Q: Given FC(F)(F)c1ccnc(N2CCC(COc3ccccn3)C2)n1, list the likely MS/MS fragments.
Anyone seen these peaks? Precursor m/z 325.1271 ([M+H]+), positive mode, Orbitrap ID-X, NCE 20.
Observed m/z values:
strong (>30%): 230.0899 325.1273
medium (5-30%): 91.0537 176.0427 307.1169
weak (<5%): 96.0443 228.0753
